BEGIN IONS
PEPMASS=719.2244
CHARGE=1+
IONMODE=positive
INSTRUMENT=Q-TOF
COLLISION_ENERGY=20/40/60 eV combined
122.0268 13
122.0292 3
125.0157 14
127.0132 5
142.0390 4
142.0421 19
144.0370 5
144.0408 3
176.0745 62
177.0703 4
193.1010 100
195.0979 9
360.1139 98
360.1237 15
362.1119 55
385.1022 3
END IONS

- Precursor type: [2M+H]+
- Formula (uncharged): C15H22ClN3O3S
- Which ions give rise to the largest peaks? 360.1139 C15H23ClN3O3S+; 176.0745 C7H14NO2S+; 142.0421 C7H9ClN+
- SMILES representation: CCS(=O)(=O)N1CCC(NC(=O)NCc2ccccc2Cl)CC1
